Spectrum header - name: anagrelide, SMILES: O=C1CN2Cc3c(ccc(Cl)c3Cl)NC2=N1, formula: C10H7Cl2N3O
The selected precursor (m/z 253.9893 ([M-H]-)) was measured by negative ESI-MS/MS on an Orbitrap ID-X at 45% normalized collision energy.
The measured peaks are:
224.9620: 100, 251.9727: 47, 183.9720: 27, 253.9886: 26, 225.9935: 24, 182.0352: 16
